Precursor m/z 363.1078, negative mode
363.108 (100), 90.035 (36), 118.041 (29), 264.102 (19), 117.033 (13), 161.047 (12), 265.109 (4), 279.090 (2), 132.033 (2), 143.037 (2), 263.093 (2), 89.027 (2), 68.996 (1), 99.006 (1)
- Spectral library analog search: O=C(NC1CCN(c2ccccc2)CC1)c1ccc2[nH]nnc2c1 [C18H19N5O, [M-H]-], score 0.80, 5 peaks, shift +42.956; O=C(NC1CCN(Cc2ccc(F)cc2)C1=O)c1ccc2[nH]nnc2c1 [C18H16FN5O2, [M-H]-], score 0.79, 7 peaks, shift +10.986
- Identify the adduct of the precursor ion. [M-H]-
- Candidate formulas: C17H15F3N4O2 (+1.0 ppm), C11H20ClF3N4O4 (+7.0 ppm), C14H25ClF3O3P (-8.6 ppm), C15H17FN6O2S (+9.1 ppm); 114 CHNOPSFCl formulas within 10 ppm
- Predicted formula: C17H15F3N4O2
- Peak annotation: 265.109 C15H13N4O-, 161.047 C7H5N4O-, 118.041 C6H4N3-, 117.033 C8H5O-
- Count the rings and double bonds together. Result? 11
- Structural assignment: O=C(NCc1ccc(COCC(F)(F)F)cc1)c1ccc2[nH]nnc2c1
- Name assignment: N-({4-[(2,2,2-trifluoroethoxy)methyl]phenyl}methyl)-1H-1,2,3-benzotriazole-5-carboxamide
- Instrument: Bruker timsTOF Pro 2
- Which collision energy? 40 eV
- Collision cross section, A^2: 196.0
